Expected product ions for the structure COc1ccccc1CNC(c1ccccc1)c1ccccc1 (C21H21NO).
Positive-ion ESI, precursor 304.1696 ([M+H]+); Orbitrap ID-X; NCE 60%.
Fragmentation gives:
167.0851, 100%
152.0616, 38%
165.0695, 38%
166.0774, 14%
